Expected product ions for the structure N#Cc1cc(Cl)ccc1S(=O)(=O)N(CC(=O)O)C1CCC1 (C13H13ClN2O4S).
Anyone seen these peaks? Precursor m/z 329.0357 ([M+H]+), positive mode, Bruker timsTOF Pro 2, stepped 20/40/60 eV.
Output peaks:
S, > 30 % at m/z 135.996	228.984	274.990	329.038.
M, 5–30 % at m/z 83.074	100.018	109.992	164.003	199.959.
W, ≤ 5 % at m/z 133.047	151.043	218.977	283.036.
